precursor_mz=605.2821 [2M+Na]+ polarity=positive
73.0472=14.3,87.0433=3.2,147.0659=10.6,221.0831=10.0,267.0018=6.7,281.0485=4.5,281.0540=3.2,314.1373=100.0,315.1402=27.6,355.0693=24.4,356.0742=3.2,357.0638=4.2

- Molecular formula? C16H21NO4
- Fragment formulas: 314.1373 C16H21NNaO4+; 87.0433 C4H7O2+
- Structure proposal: C1CN(C(=O)CCCOc2cccc(C)c2)CC1C(=O)O
- MS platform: Bruker timsTOF Pro 2
- Collision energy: 20/40/60 eV combined
- CCS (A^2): 229.5
